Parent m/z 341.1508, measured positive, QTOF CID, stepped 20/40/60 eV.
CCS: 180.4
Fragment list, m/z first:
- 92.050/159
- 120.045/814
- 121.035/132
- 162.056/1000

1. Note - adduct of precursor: [M+H]+
2. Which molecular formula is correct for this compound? C19H20N2O4
3. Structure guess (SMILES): COC(=O)C(Cc1ccccc1)NC(=O)c1ccc(NC(C)=O)cc1
